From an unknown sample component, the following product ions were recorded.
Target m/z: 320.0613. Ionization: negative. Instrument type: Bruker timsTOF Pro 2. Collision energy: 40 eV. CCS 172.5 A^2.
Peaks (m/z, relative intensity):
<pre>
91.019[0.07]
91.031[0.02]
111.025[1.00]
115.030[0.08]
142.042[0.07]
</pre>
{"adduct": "[M-H]-", "neutral_mass": "321.0680", "precursor_ion": "C15H12ClFN3O2-", "formula": "C15H13ClFN3O2", "smiles": "N#Cc1cnc(NCC(O)COc2ccc(F)cc2)c(Cl)c1"}
